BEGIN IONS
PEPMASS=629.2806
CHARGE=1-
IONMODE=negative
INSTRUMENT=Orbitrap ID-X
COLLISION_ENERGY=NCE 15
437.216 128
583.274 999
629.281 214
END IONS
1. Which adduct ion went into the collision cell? [M+HCOO]-
2. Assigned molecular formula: C29H44O12
3. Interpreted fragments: 583.274 C29H43O12-, 437.216 C23H33O8-
4. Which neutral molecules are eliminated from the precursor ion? CH2O2 (formic acid from the adduct) to 583.274
5. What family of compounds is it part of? Lipids and lipid-like molecules > Steroids and steroid derivatives > Steroid lactones
6. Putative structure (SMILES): O=C1C=C(C2CCC3(O)C4CCC5(O)CC(OC6OC(C)C(O)C(O)C6O)CC(O)C5(CO)C4C(O)CC23C)CO1
7. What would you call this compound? ouabain
